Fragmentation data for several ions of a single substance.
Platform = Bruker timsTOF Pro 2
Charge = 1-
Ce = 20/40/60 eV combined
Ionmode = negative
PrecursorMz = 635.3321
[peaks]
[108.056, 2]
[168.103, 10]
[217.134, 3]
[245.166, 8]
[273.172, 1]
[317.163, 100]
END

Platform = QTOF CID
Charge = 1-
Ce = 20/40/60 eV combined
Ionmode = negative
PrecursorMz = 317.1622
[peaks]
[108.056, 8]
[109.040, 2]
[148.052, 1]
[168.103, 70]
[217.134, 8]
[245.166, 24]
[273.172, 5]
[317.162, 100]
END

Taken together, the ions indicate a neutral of 318.1697 from 635.3321 as [2M-H]-; 318.1695 from 317.1622 as [M-H]-.
Q: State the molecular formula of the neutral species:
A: C16H22N4O3
Q: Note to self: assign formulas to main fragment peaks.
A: from the [M-H]- precursor, 273.172 C15H21N4O-, 168.103 C9H14NO2-, 108.056 C5H6N3-
Q: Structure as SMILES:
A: O=C(O)C1CC2CCCCC2N1C(=O)Cn1cc(C2CC2)nn1
